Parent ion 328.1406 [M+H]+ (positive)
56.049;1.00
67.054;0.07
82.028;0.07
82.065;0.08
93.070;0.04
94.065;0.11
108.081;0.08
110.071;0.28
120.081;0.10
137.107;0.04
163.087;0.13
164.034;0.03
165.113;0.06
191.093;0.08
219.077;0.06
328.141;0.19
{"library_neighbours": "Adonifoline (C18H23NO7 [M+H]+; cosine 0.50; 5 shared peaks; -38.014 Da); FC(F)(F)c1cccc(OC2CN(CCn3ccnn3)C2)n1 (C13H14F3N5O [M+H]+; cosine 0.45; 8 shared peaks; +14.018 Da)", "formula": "C16H17N5O3", "fragments": "163.087 C9H11N2O+, 110.071 C5H8N3+, 56.049 C3H6N+", "smiles": "O=C(Nc1ccc2c(c1)OCO2)N1CC(n2cc(C3CC3)nn2)C1", "instrument": "Orbitrap ID-X", "collision_energy": "merged NCE 20/30/60"}
